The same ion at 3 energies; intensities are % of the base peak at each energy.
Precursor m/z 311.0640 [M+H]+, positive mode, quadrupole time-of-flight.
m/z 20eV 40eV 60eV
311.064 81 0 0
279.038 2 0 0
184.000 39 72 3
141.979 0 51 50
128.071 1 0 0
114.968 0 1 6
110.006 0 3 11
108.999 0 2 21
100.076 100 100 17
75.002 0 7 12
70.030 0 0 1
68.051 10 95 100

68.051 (C4H6N+) becomes the base peak at high energy, while 100.076 (C5H10NO+) holds that role at low energy.
Question: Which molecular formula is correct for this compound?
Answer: C12H14N4O2S2
Question: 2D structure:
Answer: COC1CNC(C(=O)Nc2nc(-c3cccs3)ns2)C1
Question: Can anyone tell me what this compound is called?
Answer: (2R,4S)-4-methoxy-N-[3-(thiophen-2-yl)-1,2,4-thiadiazol-5-yl]pyrrolidine-2-carboxamide
